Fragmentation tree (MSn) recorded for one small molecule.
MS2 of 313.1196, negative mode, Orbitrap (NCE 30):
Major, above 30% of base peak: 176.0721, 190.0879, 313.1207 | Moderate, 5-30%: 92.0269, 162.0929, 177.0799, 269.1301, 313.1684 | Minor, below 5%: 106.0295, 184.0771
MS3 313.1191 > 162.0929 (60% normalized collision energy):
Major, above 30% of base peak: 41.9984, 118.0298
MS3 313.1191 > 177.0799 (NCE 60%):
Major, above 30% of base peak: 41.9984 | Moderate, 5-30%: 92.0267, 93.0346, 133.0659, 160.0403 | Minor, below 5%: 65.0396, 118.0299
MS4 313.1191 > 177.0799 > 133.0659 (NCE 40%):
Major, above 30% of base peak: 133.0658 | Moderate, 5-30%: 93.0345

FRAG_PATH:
C17H17N2O4- -(C7H5NO3)-> C10H12NO-
C17H17N2O4- -(C7H6NO2)-> C10H11NO2- -(CH2NO)-> C9H9O-
{"adduct": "[M-H]-", "formula": "C17H18N2O4", "smiles": "CC(C)(NC(=O)c1cccc(OCc2cccnc2)c1)C(=O)O"}
